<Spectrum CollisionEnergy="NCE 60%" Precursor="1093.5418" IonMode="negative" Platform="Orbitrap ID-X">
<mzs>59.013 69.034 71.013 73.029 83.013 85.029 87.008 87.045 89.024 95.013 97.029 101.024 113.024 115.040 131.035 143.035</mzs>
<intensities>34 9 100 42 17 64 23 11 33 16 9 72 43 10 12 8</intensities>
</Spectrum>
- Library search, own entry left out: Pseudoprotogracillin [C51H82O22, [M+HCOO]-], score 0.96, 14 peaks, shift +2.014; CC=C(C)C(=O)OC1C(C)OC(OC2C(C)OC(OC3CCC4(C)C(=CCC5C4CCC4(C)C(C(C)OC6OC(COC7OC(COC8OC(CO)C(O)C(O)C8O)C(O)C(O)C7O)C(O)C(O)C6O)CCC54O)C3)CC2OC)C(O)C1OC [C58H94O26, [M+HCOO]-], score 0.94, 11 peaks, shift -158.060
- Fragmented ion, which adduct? [M+HCOO]-
- Molecular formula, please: C51H84O22
- What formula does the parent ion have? C52H85O24-
- What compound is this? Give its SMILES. O1C(C)C(O)C(O)C(O)C1OC1C(OC2CCC3(C)C(=CCC4C3CCC3(C)C4CC4OC(O)(CCC(C)COC5OC(CO)C(O)C(O)C5O)C(C)C43)C2)OC(CO)C(OC2OC(C)C(O)C(O)C2O)C1O
